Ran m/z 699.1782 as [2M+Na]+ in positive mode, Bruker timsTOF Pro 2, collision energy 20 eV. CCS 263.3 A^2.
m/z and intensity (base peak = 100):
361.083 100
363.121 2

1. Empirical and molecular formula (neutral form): C18H15ClN4O
